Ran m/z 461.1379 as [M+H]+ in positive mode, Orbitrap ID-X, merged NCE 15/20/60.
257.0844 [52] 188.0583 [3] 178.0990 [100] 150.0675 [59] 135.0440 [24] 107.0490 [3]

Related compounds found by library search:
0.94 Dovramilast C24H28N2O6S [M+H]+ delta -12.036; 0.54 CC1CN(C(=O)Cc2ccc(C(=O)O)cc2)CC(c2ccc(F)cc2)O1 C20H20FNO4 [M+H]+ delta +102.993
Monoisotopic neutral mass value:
460.1304
Give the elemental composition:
C22H24N2O7S
Elucidated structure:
CCOc1cc(C(CS(C)(=O)=O)N2C(=O)c3cccc(NC(C)=O)c3C2=O)ccc1OC
What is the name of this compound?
Apremilast
